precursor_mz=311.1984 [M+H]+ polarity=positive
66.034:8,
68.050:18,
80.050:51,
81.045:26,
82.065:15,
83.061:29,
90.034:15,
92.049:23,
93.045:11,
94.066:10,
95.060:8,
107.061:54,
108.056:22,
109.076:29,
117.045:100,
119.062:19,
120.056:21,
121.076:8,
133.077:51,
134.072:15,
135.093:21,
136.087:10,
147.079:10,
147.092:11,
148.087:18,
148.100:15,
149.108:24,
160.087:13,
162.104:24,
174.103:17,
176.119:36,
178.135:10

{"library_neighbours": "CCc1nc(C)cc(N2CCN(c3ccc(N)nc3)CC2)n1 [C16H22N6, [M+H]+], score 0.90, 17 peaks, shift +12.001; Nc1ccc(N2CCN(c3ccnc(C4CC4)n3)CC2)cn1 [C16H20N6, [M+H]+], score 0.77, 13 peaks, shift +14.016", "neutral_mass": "310.1906", "formula": "C17H22N6", "smiles": "Cc1cc(N2CCN(c3ccc(N)nc3)CC2)nc(C2CC2)n1", "instrument": "Bruker timsTOF Pro 2", "collision_energy": "60 eV", "ccs": "184.0"}
